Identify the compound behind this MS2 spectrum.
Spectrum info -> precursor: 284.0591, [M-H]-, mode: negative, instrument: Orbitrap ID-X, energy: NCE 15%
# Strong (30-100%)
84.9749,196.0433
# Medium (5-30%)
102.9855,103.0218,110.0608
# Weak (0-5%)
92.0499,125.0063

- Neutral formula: C12H15NO5S
- What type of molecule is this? Organic acids and derivatives > Carboxylic acids and derivatives > Amino acids, peptides, and analogues
- Structure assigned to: faropenem
- Any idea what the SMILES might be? CC(O)C1C(=O)N2C(C(=O)O)=C(C3CCCO3)SC12
